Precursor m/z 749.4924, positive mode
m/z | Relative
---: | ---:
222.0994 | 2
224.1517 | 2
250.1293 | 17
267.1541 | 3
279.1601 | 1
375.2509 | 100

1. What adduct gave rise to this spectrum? [2M+H]+
2. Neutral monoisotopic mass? 374.2430
3. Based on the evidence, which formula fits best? C19H30N6O2
4. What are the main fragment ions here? 375.2509 C19H31N6O2+; 250.1293 C11H16N5O2+
5. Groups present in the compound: tertiary amine, urea, pyrrolidine, pyrimidine
6. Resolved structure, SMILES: CN(Cc1cc(=O)[nH]c(N)n1)C1CCN(C(=O)NCC2(C3CC3)CCC2)C1
7. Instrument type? Bruker timsTOF Pro 2
8. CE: stepped 20/40/60 eV
9. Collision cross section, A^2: 287.6
